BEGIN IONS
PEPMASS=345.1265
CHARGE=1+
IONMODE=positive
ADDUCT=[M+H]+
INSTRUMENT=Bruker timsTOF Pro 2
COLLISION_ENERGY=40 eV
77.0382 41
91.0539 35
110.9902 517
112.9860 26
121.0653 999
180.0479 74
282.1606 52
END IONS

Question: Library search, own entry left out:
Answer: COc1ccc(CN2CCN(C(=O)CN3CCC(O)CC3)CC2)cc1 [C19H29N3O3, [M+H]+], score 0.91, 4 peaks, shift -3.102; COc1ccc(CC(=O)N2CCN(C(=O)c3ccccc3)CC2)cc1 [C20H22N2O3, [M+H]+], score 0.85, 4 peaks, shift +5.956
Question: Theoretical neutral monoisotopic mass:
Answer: 344.1195
Question: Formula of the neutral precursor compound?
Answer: C18H20N2O3S
Question: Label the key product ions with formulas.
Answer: 180.0479 C9H10NOS+, 121.0653 C8H9O+, 110.9902 C5H3OS+, 91.0539 C7H7+, 77.0382 C6H5+
Question: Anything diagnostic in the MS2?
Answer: 121.0653 = methoxybenzyl; 91.0539 = benzyl/tropylium; 77.0382 = phenyl
Question: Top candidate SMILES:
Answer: COc1ccc(CNC(=O)C2CCCN2C(=O)c2cccs2)cc1
Question: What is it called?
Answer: N-[(4-methoxyphenyl)methyl]-1-(thiophene-2-carbonyl)pyrrolidine-2-carboxamide
